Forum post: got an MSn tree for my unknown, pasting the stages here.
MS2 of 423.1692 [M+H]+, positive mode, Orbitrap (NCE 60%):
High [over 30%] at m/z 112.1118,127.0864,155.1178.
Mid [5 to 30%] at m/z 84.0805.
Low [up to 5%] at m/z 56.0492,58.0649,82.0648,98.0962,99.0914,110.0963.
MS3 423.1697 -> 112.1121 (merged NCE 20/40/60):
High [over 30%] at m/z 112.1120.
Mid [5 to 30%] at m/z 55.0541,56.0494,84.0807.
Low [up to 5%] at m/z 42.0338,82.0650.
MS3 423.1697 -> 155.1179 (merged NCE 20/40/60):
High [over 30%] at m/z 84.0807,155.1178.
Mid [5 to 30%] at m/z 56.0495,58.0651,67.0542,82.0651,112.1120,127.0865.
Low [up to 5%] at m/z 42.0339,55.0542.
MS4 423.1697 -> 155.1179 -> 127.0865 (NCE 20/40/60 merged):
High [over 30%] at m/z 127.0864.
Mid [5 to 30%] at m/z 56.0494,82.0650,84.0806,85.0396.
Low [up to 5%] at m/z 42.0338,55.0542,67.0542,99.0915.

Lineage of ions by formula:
C19H27N4O5S+ -(C12H13N3O5S)-> C7H14N+
C19H27N4O5S+ -(C11H12N2O4S)-> C8H15N2O+ -(C2H4)-> C6H11N2O+
{"formula": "C19H26N4O5S", "smiles": "CCN1CCCC1CNC(=O)c1nc(CCS(=O)(=O)c2ccc(OC)cc2)no1", "name": "N-[(1-ETHYLPYRROLIDIN-2-YL)METHYL]-3-[2-(4-METHOXYBENZENESULFONYL)ETHYL]-1,2,4-OXADIAZOLE-5-CARBOXAMIDE"}
